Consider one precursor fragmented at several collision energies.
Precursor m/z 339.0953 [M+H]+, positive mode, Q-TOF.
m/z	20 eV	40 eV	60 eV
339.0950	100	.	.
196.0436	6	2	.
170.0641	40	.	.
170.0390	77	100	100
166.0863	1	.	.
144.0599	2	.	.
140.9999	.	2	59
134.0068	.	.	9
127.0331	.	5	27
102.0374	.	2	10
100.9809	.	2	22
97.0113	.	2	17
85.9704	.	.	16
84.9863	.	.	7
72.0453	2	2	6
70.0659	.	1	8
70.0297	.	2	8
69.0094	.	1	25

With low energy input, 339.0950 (C14H19N4O2S2+) is the prominent product ion; with high energy input, 170.0390 (C6H8N3OS+) is.
Formula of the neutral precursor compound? C14H18N4O2S2. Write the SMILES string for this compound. CCCc1nnc(NC(=O)N2CCOC(c3ccsc3)C2)s1.
